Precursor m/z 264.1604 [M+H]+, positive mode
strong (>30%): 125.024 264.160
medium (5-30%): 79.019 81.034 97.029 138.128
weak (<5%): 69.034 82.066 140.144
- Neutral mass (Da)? 263.1521
- Which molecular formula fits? C15H21NO3
- MS2 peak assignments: 140.144 C9H18N+, 138.128 C9H16N+, 125.024 C6H5O3+, 97.029 C5H5O2+, 81.034 C5H5O+, 79.019 C5H3O+, 69.034 C4H5O+
- Functional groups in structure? carboxylic acid; tertiary amine; piperidine; furan
- Structure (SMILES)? CC=CCC1CCCN(Cc2ccc(C(=O)O)o2)C1
- Best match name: 5-{[3-(but-2-en-1-yl)piperidin-1-yl]methyl}furan-2-carboxylic acid
- Which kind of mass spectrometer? Bruker timsTOF Pro 2
- CE: 20/40/60 eV combined
- CCS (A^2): 165.7
